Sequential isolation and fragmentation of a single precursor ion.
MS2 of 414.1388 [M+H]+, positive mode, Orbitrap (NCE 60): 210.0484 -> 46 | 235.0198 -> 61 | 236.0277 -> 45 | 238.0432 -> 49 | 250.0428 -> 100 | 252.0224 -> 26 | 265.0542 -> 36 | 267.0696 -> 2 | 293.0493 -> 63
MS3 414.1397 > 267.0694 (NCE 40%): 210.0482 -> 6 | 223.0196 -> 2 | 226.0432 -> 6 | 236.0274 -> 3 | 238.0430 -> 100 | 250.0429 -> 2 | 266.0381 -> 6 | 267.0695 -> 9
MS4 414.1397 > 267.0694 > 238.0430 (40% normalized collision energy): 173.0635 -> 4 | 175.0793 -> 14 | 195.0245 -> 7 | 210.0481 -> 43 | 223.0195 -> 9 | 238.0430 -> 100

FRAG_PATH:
C22H22ClFN3O2+ -(C9H9NO)-> C13H13ClFN2O+ -(CH3N)-> C12H10ClFNO+
State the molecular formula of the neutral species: C22H21ClFN3O2
Molecular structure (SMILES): c1(F)c(Cl)ccc2c(=O)c3c(n(C)c12)CCN(C(=O)Nc1cc(C)ccc1C)C3
